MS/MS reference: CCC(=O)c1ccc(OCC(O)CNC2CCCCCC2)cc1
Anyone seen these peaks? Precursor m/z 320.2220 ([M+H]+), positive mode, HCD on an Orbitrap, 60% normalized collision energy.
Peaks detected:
55.0541 / 100 = C4H7+
57.0334 / 47 = C3H5O+
56.0494 / 34 = C3H6N+
151.0752 / 22 = C9H11O2+
74.0598 / 19 = C3H8NO+
177.0910 / 11 = C11H13O2+
69.0697 / 9 = C5H9+
105.0697 / 9 = C8H9+
